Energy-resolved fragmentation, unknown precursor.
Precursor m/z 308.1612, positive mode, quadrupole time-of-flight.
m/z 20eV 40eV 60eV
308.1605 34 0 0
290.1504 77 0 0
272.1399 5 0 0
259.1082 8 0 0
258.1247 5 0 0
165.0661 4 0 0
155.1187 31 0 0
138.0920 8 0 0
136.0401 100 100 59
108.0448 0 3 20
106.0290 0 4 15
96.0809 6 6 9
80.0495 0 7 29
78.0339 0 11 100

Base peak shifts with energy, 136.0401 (C7H6NO2+) first, then 78.0339 (C5H4N+) at the top of the ramp.
1. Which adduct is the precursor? [M+H]+
2. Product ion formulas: 290.1504 C15H20N3O3+; 155.1187 C8H15N2O+; 136.0401 C7H6NO2+; 108.0448 C6H6NO+; 106.0290 C6H4NO+; 80.0495 C5H6N+; 78.0339 C5H4N+
3. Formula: C15H21N3O4
4. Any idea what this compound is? 2-[3-hydroxy-1-(2-methoxypyridine-3-carbonyl)piperidin-3-yl]-N-methylacetamide
5. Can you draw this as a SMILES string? c1cnc(OC)c(C(=O)N2CCCC(O)(CC(=O)NC)C2)c1
